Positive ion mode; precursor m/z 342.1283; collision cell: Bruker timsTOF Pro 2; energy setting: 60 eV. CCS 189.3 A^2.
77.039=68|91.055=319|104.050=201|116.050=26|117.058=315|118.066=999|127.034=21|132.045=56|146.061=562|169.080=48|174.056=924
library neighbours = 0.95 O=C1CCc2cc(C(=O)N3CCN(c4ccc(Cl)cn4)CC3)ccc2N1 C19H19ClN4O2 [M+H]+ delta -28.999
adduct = [M+H]+
candidate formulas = C18H19N3O2S (+3.6 ppm), C7H19ClF3N7O3 (+5.9 ppm), C13H20ClN7S (+6.1 ppm); 63 CHNOPSFCl formulas within 10 ppm
formula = C18H19N3O2S
fragments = 174.056 C10H8NO2+; 146.061 C9H8NO+; 132.045 C8H6NO+; 118.066 C8H8N+; 117.058 C8H7N+; 104.050 C7H6N+; 91.055 C7H7+; 77.039 C6H5+
rdbe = 11
groups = amide; lactam; benzene ring; thiazole
name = N-(6-methyl-4,5,6,7-tetrahydro-1,3-benzothiazol-2-yl)-2-oxo-1,2,3,4-tetrahydroquinoline-6-carboxamide
smiles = CC1CCc2nc(NC(=O)c3ccc4c(c3)CCC(=O)N4)sc2C1
